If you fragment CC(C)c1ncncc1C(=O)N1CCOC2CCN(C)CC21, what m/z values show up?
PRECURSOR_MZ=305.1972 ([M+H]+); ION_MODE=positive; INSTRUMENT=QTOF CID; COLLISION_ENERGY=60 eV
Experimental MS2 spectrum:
77.0390 25
79.0292 4
80.0499 8
81.0571 5
93.0451 6
93.0572 6
94.0657 27
95.0495 4
96.0811 9
104.0501 44
106.0529 4
107.0607 10
119.0612 19
121.0768 42
122.0605 6
131.0609 100
134.0479 4
149.0718 49
192.1142 4
CCS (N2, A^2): 179.3
